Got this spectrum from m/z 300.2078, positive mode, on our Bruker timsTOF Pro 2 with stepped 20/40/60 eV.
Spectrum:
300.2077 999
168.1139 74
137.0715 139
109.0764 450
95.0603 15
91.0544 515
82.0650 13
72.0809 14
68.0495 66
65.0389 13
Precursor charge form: [M+H]+
Uncharged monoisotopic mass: 299.1998
Which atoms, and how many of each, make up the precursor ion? C18H26N3O+
List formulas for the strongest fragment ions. 168.1139 C8H14N3O+; 137.0715 C7H9N2O+; 109.0764 C6H9N2+; 91.0544 C7H7+; 68.0495 C4H6N+
Annotation, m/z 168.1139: C8H14N3O+
Neutral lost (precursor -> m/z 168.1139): C10H12
Motif-indicating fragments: 91.0544 = benzyl/tropylium
Molecular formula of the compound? C18H25N3O
How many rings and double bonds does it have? 8
Functional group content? amide, benzene ring, pyrazole
Which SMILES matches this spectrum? CCC(Cc1ccccc1)N(C)C(=O)Cc1cn(C)nc1C
Give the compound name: 2-(1,3-dimethyl-1H-pyrazol-4-yl)-N-methyl-N-(1-phenylbutan-2-yl)acetamide
